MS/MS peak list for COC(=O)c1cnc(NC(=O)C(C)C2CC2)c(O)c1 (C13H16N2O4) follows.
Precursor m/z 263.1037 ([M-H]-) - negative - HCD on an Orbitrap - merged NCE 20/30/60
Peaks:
|mass/charge|height|ion|
|---|---|---|
|108.0324|28|C5H4N2O-|
|124.0276|4|C5H4N2O2-|
|152.0221|5|C6H4N2O3-|
|167.0455|100|C7H7N2O3-|
|263.1031|17|C13H15N2O4-|
